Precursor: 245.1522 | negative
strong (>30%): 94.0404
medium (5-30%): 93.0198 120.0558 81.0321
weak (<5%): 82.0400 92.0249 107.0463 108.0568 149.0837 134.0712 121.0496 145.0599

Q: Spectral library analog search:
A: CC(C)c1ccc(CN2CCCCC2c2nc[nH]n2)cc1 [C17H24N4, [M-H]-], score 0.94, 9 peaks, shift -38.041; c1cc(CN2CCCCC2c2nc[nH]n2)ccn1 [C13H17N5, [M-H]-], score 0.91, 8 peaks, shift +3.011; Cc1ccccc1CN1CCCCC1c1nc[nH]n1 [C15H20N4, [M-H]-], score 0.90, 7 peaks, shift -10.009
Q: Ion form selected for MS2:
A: [M-H]-
Q: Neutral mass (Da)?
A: 246.1593
Q: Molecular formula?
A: C12H18N6
Q: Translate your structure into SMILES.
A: Cn1nccc1CN1CCCCC1c1nc[nH]n1
Q: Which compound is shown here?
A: 1-[(1-methyl-1H-pyrazol-5-yl)methyl]-2-(1H-1,2,4-triazol-3-yl)piperidine
Q: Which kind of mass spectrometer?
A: Bruker timsTOF Pro 2
Q: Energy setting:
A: 60 eV
Q: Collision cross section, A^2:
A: 169.1
